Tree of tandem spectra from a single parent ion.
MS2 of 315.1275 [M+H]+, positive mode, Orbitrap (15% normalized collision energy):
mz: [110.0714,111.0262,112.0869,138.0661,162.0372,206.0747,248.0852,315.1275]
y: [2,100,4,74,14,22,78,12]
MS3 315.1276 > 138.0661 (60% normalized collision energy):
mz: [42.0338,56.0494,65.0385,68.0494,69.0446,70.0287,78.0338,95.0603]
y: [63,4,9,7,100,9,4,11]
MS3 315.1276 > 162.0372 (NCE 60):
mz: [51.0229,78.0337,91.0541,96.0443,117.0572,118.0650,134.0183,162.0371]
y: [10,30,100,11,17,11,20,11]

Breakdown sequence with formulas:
C16H19N4OS+ -(C10H11NS)-> C6H8N3O+
C16H19N4OS+ -(C7H11N3O)-> C9H8NS+
FORMULA: C16H18N4OS
NAME: EiM08-39301
SMILES: Cc1n[nH]c(C)c1NC(=O)CC(c1ccsc1)n1cccc1
